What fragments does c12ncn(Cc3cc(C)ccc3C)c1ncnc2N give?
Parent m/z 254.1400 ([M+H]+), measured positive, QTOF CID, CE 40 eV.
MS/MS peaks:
<peaks>
<peak mz="77.039" intensity="4" annotation="C6H5+"/>
<peak mz="91.055" intensity="25" annotation="C7H7+"/>
<peak mz="93.070" intensity="2" annotation="C7H9+"/>
<peak mz="103.055" intensity="6" annotation="C8H7+"/>
<peak mz="104.062" intensity="5" annotation="C8H8+"/>
<peak mz="115.055" intensity="2"/>
<peak mz="117.070" intensity="8" annotation="C9H9+"/>
<peak mz="119.086" intensity="100" annotation="C9H11+"/>
</peaks>
CCS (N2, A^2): 161.4
